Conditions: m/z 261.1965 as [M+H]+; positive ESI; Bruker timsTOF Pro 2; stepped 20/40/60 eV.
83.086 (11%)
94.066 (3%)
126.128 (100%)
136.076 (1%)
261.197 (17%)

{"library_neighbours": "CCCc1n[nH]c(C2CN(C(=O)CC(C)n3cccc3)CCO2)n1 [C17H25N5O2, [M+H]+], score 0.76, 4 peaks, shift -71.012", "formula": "C16H24N2O", "fragments": "126.128 C8H16N+; 83.086 C6H11+", "smiles": "CN(CCC(=O)Nc1ccccc1)C1CCCCC1"}
